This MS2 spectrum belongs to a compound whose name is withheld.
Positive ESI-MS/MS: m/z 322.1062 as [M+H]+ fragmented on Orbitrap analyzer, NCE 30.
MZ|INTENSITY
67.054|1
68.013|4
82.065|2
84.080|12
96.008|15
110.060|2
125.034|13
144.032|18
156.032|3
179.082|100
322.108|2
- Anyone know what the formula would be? C14H16ClN5O2
- SMILES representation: CN(c1ncc(Cl)cn1)C1CCN(C(=O)c2ccno2)CC1
